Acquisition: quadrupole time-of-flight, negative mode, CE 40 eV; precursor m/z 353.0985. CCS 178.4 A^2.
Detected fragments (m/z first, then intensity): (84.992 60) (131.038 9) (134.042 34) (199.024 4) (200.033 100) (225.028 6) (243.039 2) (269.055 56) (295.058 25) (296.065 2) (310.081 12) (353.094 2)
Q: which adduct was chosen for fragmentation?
[M-H]-
What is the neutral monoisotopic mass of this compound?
354.1052
Best-matching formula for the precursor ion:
C14H12F3N6O2-
Which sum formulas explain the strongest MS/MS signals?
295.058 C11H6F3N6O-, 269.055 C12H8F3N2O2-, 225.028 C10H4F3N2O-, 200.033 C9H5F3NO-, 84.992 CF3O-
Identify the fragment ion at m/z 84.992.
CF3O-
What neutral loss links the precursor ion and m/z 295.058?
C3H6O
Formula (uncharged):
C14H13F3N6O2
How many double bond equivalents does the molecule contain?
10
Which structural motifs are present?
amide; benzene ring; indole; trifluoromethyl
Molecular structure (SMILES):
CC(NC(=O)c1cc2ccc(OC(F)(F)F)cc2[nH]1)c1nnnn1C
Common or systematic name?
N-[1-(1-methyl-1H-1,2,3,4-tetrazol-5-yl)ethyl]-6-(trifluoromethoxy)-1H-indole-2-carboxamide
